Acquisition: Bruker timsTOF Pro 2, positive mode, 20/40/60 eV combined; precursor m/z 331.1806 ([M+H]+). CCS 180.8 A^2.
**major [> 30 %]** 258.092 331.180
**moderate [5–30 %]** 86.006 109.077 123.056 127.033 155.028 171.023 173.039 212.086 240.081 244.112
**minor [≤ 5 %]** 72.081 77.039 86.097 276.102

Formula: C14H26N4O3S
Fragments: 258.092 C10H16N3O3S+, 212.086 C9H14N3OS+, 155.028 C6H7N2OS+
Smiles: CCCNC(=O)Cn1nc(C)c(S(=O)(=O)N(CC)CC)c1C
